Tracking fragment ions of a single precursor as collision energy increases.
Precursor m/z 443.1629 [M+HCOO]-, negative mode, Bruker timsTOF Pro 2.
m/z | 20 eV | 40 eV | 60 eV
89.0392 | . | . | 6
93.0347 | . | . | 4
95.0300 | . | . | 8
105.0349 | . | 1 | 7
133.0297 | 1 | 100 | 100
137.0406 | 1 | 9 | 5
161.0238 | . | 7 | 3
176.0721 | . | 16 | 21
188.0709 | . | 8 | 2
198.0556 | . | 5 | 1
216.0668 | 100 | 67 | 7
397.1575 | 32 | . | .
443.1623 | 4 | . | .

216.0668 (C12H10NO3-) dominates at low energy and 133.0297 (C8H5O2-) at high energy.
Which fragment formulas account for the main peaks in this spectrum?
397.1575 C22H22FN2O4-; 216.0668 C12H10NO3-; 176.0721 C10H10NO2-; 133.0297 C8H5O2-
Q: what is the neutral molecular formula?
C22H23FN2O4
Can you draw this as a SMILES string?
O=C(NC1CC1)c1cccc(OCC(=O)N2CCOC(c3ccc(F)cc3)C2)c1
